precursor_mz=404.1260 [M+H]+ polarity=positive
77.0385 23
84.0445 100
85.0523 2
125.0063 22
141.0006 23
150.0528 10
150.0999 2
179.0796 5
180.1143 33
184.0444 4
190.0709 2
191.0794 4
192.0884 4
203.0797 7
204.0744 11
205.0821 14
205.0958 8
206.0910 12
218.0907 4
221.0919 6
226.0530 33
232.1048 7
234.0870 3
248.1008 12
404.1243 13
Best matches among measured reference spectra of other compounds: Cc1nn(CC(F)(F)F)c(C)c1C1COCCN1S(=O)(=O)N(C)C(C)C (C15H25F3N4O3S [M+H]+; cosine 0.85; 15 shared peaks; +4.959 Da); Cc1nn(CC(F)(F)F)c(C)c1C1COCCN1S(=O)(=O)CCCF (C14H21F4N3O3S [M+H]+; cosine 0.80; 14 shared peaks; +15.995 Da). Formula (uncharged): C17H20F3N3O3S. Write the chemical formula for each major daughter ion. 226.0530 C10H12NO3S+, 206.0910 C8H11F3N3+, 141.0006 C6H5O2S+, 84.0445 C4H6NO+, 77.0385 C6H5+. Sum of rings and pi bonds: 8. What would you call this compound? 4-(benzenesulfonyl)-3-[3,5-dimethyl-1-(2,2,2-trifluoroethyl)-1H-pyrazol-4-yl]morpholine. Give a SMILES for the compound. Cc1nn(CC(F)(F)F)c(C)c1C1COCCN1S(=O)(=O)c1ccccc1. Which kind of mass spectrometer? Bruker timsTOF Pro 2. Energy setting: 40 eV. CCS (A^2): 184.1.
